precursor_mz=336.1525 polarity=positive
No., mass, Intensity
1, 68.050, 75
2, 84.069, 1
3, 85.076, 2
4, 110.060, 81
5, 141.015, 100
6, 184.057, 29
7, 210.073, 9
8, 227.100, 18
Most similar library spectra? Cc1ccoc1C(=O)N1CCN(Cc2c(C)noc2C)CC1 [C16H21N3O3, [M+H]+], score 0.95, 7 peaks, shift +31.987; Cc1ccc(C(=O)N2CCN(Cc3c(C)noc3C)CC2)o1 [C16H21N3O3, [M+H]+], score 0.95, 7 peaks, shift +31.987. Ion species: [M+H]+. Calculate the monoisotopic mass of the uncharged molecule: 335.1445. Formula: C17H19F2N3O2. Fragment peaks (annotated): 227.100 C11H13F2N2O+, 184.057 C9H8F2NO+, 141.015 C7H3F2O+, 110.060 C6H8NO+, 68.050 C4H6N+. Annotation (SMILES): c1(C(=O)N2CCN(Cc3c(C)noc3C)CC2)c(F)cccc1F. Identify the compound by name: 1-(2,6-difluorobenzoyl)-4-[(3,5-dimethyl-1,2-oxazol-4-yl)methyl]piperazine. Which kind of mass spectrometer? Bruker timsTOF Pro 2. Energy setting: 40 eV. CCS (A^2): 180.2.
